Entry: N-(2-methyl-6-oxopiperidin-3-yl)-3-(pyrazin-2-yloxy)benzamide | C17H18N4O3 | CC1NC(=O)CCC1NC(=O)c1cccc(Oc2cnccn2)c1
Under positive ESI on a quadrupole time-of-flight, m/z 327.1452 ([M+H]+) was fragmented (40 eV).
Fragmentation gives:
> 30 %: 172.058 | 5–30 %: 141.076 / 199.049 [C11H7N2O2+]
CCS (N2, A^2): 207.5
